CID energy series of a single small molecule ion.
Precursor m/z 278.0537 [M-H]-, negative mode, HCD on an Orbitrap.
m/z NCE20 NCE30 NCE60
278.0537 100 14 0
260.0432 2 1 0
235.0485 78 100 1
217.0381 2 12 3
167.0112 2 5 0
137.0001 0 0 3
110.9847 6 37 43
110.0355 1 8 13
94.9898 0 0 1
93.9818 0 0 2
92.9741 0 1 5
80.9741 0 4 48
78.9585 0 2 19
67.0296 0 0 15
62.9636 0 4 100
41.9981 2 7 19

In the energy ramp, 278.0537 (C8H13N3O6P-) starts as the base peak and 62.9636 (O2P-) ends as it.
fragments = 235.0485 C7H12N2O5P-, 217.0381 C7H10N2O4P-, 110.9847 CH4O4P-, 110.0355 C4H4N3O-, 80.9741 H2O3P-, 78.9585 O3P-, 67.0296 C3H3N2-, 62.9636 O2P-
formula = C8H14N3O6P
class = Diazines / Pyrimidines and pyrimidine derivatives
smiles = Nc1ccn(CC(CO)OCP(=O)(O)O)c(=O)n1
name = Cidofovir
